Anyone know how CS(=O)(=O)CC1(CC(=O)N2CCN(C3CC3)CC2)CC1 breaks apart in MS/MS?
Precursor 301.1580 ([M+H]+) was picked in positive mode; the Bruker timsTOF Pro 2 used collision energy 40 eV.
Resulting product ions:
Intense, >30%: m/z 127.124,147.048,153.103
Moderate, 5-30%: m/z 81.001,83.052,98.097,125.108
Ion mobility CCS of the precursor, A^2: 163.2
